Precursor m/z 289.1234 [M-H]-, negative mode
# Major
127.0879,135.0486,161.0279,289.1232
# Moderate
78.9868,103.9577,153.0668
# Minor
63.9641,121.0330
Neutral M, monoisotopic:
290.1300
Predicted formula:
C12H22N2O4S
Precursor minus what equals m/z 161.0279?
C6H12N2O
Can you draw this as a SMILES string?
CC(C)CS(=O)(=O)CC(=O)N1CCCC(C(N)=O)C1
MS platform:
Bruker timsTOF Pro 2
Energy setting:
stepped 20/40/60 eV
Collision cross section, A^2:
168.6
